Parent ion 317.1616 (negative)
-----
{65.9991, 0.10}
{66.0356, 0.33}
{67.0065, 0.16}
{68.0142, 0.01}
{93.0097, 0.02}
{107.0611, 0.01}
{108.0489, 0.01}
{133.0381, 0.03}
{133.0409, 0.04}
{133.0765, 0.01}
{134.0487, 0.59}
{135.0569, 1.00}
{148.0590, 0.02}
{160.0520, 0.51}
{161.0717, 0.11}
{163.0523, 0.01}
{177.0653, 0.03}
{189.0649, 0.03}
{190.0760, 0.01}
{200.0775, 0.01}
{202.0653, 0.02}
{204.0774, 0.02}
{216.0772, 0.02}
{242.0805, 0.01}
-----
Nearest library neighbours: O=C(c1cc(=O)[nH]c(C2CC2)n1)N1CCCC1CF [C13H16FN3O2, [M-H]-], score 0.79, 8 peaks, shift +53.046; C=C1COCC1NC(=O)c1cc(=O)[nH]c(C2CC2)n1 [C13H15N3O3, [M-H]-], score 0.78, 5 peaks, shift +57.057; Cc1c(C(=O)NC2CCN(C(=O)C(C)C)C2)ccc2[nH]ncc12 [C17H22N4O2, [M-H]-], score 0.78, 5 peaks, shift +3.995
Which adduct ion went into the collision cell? [M-H]-
Candidate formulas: C16H22N4O3 (-1.0 ppm), C16H27FO3S (+7.5 ppm), C10H24F2N4O5 (-8.2 ppm), C14H19FN8 (-8.8 ppm); 24 CHNOPSFCl formulas within 10 ppm
Empirical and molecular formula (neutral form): C16H22N4O3
Can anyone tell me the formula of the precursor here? C16H21N4O3-
Resolved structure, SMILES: N1CCN(C(=O)c2cc(=O)[nH]c(C3CC3)n2)C(CC(C)C)C1=O
Instrument: Bruker timsTOF Pro 2
Collision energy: 60 eV
CCS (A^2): 182.2
